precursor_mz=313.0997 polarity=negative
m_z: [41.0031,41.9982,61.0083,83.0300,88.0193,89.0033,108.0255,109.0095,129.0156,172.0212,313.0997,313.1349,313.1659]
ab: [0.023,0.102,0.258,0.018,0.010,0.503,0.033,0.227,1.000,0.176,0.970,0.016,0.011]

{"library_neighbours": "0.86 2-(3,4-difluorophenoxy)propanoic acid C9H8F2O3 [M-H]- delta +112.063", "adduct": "[M-H]-", "neutral_mass": "314.1078", "candidate_formulas": "C10H21ClFN4O2P (-1.6 ppm), C14H16F2N2O4 (-2.7 ppm), C12H16ClFN6O (+3.7 ppm), C15H20FO4P (-4.3 ppm); 27 CHNOPSFCl formulas within 5 ppm", "formula": "C14H16F2N2O4", "smiles": "O=C(NCCC(=O)N1CCOCC1)c1c(F)ccc(O)c1F", "instrument": "Orbitrap ID-X, MSn scans merged into one pseudo-MS2", "collision_energy": "NCE 20/40/45/60 merged"}
